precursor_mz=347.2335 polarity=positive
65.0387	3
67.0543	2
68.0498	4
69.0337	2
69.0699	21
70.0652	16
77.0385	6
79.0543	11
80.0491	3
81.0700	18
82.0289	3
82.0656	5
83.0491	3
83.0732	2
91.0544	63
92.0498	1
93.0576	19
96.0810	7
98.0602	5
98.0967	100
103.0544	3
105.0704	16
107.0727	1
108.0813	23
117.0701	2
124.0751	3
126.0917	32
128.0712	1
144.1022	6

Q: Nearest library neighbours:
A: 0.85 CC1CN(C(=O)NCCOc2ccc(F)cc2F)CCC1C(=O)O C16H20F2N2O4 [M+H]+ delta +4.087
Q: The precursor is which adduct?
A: [M+H]+
Q: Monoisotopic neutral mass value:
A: 346.2256
Q: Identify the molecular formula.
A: C20H30N2O3
Q: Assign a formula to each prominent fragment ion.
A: 126.0917 C7H12NO+, 98.0967 C6H12N+, 91.0544 C7H7+
Q: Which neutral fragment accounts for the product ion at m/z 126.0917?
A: C13H19NO2
Q: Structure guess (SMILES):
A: N(CC(Cc1ccccc1)C(C)C)C(=O)N1CCC(C(=O)O)C(C)C1
Q: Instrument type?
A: Bruker timsTOF Pro 2
Q: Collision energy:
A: 60 eV
Q: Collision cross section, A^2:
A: 184.2
